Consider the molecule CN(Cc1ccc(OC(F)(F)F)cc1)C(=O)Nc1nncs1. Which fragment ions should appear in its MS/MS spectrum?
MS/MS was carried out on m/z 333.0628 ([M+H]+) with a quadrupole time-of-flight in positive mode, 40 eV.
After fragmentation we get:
# m/z, Rel. Int., ion
107.0609, 2, 
108.0686, 14, 
109.0453, 7, 
127.9918, 10, C3H2N3OS+
175.0374, 100, C8H6F3O+
